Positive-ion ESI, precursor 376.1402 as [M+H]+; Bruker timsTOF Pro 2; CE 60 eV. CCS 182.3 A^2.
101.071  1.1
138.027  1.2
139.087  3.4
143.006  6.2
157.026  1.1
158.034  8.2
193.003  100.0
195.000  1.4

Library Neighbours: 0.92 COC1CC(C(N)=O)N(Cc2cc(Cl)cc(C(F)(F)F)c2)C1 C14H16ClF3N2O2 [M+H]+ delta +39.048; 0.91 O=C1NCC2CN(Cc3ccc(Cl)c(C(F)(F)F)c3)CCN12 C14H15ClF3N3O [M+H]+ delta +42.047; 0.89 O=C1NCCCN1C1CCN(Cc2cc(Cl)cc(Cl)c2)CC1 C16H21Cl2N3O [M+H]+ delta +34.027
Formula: C17H21ClF3N3O
Precursor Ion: C17H22ClF3N3O+
Fragments: 193.003 C8H5ClF3+, 143.006 C7H5ClF+, 139.087 C7H11N2O+
Smiles: O=C1NCCCN1C1CCN(Cc2ccc(Cl)c(C(F)(F)F)c2)CC1
